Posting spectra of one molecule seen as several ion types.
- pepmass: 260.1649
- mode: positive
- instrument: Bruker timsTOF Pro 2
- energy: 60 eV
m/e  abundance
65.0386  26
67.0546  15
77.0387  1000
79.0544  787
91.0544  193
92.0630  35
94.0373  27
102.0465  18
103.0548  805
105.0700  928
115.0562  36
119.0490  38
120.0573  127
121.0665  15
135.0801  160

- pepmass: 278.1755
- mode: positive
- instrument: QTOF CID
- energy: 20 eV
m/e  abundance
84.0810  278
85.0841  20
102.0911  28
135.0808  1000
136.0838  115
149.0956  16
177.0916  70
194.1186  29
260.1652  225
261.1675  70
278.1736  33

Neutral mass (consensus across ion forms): 277.1682 from 260.1649 as [M+H-H2O]+, 277.1682 from 278.1755 as [M+H]+
Q: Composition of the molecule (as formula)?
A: C16H23NO3
Q: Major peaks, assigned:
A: from the [M+H-H2O]+ precursor, 105.0700 C8H9+; 103.0548 C8H7+; 91.0544 C7H7+; 79.0544 C6H7+; 77.0387 C6H5+
Q: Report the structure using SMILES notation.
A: COc1ccccc1C(C)CC(=O)NC1CC(C)(O)C1
Q: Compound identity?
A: 3-(2-methoxyphenyl)-N-[(1r,3s)-3-hydroxy-3-methylcyclobutyl]butanamide
